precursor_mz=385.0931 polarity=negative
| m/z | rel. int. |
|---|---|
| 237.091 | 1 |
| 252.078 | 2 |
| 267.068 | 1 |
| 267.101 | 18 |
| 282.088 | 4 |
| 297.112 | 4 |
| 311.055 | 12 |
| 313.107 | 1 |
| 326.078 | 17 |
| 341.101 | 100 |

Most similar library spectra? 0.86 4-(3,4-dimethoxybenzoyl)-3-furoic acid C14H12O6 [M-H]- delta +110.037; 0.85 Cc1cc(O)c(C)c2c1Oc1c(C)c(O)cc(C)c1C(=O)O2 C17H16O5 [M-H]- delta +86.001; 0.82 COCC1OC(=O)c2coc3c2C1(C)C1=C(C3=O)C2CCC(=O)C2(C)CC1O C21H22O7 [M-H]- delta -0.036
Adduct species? [M-H]-
Exact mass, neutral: 386.1002
Proposed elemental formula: C20H18O8
Annotate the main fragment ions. 341.101 C19H17O6-, 326.078 C18H14O6-, 311.055 C17H11O6-, 297.112 C18H17O4-, 267.101 C17H15O3-
Name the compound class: Biphenyls and derivatives
Which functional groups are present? lactone; ketone; phenol; methoxy; benzene ring
Compound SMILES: COc1c(C2=CC(=O)CC(OC)C(=O)O2)cc(O)c(-c2ccc(O)cc2)c1O
Instrument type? Orbitrap ID-X
CE: NCE 20%
